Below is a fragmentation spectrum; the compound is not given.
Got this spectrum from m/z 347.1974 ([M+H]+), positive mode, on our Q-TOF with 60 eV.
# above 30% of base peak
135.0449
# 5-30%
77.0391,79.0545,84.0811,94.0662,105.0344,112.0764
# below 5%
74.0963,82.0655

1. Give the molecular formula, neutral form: C19H26N2O4
2. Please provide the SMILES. CC(C)N(C)C(=O)C1CCN(C(=O)Cc2ccc3c(c2)OCO3)CC1
